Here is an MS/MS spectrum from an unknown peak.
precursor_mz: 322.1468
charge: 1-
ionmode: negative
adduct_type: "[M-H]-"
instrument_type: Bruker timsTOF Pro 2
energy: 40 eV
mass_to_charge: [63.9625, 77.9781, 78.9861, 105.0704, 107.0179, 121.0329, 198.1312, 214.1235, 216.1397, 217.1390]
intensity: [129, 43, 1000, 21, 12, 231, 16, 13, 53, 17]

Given [M-H]-, one obtains M = 322.1468 + 1.0073 = 323.1541 Da.
Mass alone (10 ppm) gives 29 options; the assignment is C17H25NO3S, error -4.5 ppm, RDBE 6.
What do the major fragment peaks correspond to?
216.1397 C14H18NO-, loss of C3H6O2S
121.0329 C4H9O2S-, loss of C13H15NO
78.9861 CH3O2S-, loss of C16H21NO
77.9781 CH2O2S-, loss of C16H22NO
63.9625 O2S-, loss of C17H24NO
ID: Cc1cccc(C2(NC(=O)CS(=O)(=O)C(C)C)CCCC2)c1  FORMULA: C17H25NO3S
